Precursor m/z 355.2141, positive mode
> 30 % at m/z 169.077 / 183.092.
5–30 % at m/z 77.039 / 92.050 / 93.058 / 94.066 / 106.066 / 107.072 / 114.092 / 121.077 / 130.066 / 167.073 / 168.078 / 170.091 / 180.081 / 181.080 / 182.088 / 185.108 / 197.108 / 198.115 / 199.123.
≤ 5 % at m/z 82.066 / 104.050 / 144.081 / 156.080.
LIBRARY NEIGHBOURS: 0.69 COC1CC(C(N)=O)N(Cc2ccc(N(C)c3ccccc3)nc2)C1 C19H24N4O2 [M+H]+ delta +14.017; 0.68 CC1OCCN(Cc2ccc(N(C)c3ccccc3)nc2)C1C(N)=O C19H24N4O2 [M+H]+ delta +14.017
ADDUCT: [M+H]+
FORMULA: C20H26N4O2
PRECURSOR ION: C20H27N4O2+
FRAGMENTS: 199.123 C13H15N2+, 183.092 C12H11N2+, 169.077 C11H9N2+, 114.092 C6H12NO+, 94.066 C6H8N+
GROUPS: amide; methoxy; tertiary amine; aniline nitrogen; benzene ring; pyridine; pyrrolidine
SMILES: c1(CN2CCCC2(COC)C(N)=O)ccc(N(C)c2ccccc2)nc1
INSTRUMENT: Bruker timsTOF Pro 2
COLLISION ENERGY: 60 eV
CCS: 191.0
